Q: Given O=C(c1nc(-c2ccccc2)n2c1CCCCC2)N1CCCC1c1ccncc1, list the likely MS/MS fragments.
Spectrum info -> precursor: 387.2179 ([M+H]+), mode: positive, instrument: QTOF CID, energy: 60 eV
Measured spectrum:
104.050,9 C7H6N+; 108.081,9 C7H10N+; 148.100,8 C9H12N2+; 185.072,9 C11H9N2O+; 195.092,11 C13H11N2+; 197.108,12 C13H13N2+; 211.124,10 C14H15N2+; 239.119,100 C15H15N2O+
CCS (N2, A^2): 194.1
